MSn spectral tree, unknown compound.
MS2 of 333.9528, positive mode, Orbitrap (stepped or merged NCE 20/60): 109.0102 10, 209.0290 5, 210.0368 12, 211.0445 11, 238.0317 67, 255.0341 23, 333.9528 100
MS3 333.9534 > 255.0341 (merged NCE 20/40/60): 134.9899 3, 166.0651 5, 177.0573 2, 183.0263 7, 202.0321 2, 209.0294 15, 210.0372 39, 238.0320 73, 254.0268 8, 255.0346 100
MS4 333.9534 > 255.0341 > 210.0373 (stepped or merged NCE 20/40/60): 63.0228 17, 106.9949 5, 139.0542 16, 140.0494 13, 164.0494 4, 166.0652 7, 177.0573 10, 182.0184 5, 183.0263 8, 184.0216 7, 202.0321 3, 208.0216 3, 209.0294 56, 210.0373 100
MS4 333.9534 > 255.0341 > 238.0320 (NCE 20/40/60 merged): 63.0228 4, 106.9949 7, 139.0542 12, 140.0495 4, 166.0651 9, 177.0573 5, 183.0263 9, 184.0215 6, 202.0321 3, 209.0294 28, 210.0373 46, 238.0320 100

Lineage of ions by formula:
C14H9BrNO2S+ -(Br)-> C14H9NO2S+ -(CHO2)-> C13H8NS+
C14H9BrNO2S+ -(Br)-> C14H9NO2S+ -(HO)-> C14H8NOS+
- Precursor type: [M+H]+
- Identify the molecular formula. C14H8BrNO2S
- Ontology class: Organoheterocyclic compounds / Benzothiazoles
- Connectivity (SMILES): O=C(O)c1ccc2nc(-c3ccccc3Br)sc2c1
- Proper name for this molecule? 2-(2-bromophenyl)-1,3-benzothiazole-6-carboxylic acid
